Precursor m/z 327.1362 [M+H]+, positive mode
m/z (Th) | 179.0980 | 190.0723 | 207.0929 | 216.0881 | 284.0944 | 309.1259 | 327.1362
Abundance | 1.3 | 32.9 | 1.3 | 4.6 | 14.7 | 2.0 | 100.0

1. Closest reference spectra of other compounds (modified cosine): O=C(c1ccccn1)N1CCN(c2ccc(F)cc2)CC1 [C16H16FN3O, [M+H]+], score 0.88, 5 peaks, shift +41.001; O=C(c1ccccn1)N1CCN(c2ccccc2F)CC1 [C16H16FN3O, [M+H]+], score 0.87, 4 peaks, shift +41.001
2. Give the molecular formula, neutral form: C16H15FN6O
3. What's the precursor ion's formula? C16H16FN6O+
4. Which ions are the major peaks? 284.0944 C14H11FN5O+; 216.0881 C10H10N5O+; 190.0723 C8H8N5O+
5. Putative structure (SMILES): O=C(c1nc2ncccn2n1)N1CCN(c2ccc(F)cc2)CC1
6. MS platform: Orbitrap ID-X
7. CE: NCE 20%
